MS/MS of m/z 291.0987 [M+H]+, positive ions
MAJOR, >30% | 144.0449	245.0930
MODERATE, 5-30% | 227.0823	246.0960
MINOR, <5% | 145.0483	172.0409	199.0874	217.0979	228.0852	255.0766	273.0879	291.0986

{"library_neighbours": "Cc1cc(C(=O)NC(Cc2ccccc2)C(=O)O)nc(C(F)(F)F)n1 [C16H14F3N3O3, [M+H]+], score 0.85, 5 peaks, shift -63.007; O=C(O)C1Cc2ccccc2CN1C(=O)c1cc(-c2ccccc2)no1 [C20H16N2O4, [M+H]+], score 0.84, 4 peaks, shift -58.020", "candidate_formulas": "C14H14N2O5 (+4.0 ppm), C12H16F2N2O2S (+4.7 ppm), C14H14F4O2 (-5.4 ppm), C11H18N2O5S (-7.6 ppm); 45 CHNOPSFCl formulas within 10 ppm", "formula": "C14H14N2O5", "fragments": "255.0766 C14H11N2O3+, 245.0930 C13H13N2O3+, 227.0823 C13H11N2O2+, 217.0979 C12H13N2O2+, 144.0449 C9H6NO+", "smiles": "CC(O)(CNC(=O)c1cc(-c2ccccc2)no1)C(=O)O", "instrument": "Bruker timsTOF Pro 2", "collision_energy": "20 eV", "ccs": "169.5"}
